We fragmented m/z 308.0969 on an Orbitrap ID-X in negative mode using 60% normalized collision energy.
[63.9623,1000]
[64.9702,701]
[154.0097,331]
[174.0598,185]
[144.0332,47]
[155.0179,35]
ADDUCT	[M-H]-
FORMULA	C15H19NO4S
FRAGMENTS	174.0598 C7H12NO2S-, 155.0179 C7H7O2S-, 154.0097 C7H6O2S-, 64.9702 HO2S-, 63.9623 O2S-
SMILES	CC1=CC(C)CN(S(=O)(=O)c2ccc(C(=O)O)c(C)c2)C1
